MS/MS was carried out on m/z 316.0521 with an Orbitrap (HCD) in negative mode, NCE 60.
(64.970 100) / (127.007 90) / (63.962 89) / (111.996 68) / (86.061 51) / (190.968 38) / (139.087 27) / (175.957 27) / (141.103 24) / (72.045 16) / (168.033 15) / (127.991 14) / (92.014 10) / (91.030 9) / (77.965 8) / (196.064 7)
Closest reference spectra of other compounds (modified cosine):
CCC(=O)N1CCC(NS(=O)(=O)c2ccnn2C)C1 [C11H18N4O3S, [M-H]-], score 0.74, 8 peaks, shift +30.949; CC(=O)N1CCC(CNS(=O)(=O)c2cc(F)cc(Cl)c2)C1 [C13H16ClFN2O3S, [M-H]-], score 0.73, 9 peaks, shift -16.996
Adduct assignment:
[M-H]-
Formula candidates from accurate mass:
C10H18ClFNO5P (-0.4 ppm), C8H6F3N9O2 (-0.9 ppm), C10H18ClF2N3S2 (-1.6 ppm), C10H9F6N3O2 (-1.6 ppm), C12H16ClN3O3S (-2.3 ppm); 33 CHNOPSFCl formulas within 5 ppm
Formula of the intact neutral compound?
C12H16ClN3O3S
Which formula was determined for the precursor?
C12H15ClN3O3S-
Note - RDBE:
6
What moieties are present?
amide, sulfonamide, pyridine, pyrrolidine, aryl chloride
Proper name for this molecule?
5-chloro-N-(1-propanoylpyrrolidin-3-yl)pyridine-3-sulfonamide
What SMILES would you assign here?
CCC(=O)N1CCC(NS(=O)(=O)c2cncc(Cl)c2)C1
